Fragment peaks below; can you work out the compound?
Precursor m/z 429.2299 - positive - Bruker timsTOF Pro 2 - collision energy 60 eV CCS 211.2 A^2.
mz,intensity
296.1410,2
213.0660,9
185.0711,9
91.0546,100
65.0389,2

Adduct [M+H]+ -> M = 429.2299 - 1.0073 = 428.2226 Da
10 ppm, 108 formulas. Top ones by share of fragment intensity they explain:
C23H29FN4O3 +0.6 ppm, 100%
C24H33N2O3P -0.6 ppm, 100%
C20H34Cl2N6 +1.0 ppm, 100%
C19H28N10S +1.7 ppm, 100%
C26H28N4O2 +3.3 ppm, 100%
No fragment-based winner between C26H28N4O2 and C20H34Cl2N6; C26H28N4O2 is assigned (+3.3 ppm, RDBE 15).
Product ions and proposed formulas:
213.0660 C12H9N2O2+, loss of C14H20N2
185.0711 C11H9N2O+, loss of C15H20N2O
91.0546 C7H7+, loss of C19H22N4O2; benzyl/tropylium
Putative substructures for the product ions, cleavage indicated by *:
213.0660 *C(=O)c1ccc2c(=O)n3c(nc2c1)CCC3
185.0711 *c1ccc2c(=O)n3c(nc2c1)CCC3
91.0546 *Cc1ccccc1
Result: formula C26H28N4O2, SMILES C(c1ccccc1)N1CCC2(CCN(C(=O)c3ccc4c(=O)n5c(nc4c3)CCC5)C2)C1
